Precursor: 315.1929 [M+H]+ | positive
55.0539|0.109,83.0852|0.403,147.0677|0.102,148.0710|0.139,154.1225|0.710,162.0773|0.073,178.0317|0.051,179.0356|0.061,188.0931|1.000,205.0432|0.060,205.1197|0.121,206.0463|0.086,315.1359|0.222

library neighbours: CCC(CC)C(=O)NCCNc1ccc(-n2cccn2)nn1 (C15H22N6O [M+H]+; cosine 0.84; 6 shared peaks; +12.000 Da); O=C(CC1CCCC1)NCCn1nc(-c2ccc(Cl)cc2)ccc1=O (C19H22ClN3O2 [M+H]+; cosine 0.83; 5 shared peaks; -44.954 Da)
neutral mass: 314.1855
candidate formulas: C16H22N6O (+0.4 ppm), C8H24ClFN10 (-0.6 ppm), C16H30N2S2 (+1.9 ppm), C14H27N4O2P (-4.9 ppm); 11 CHNOPSFCl formulas within 5 ppm
formula: C16H22N6O
fragments: 205.1197 C9H13N6+; 188.0931 C9H10N5+; 154.1225 C9H16NO+; 83.0852 C6H11+; 55.0539 C4H7+
instrument: Orbitrap ID-X
collision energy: NCE 45
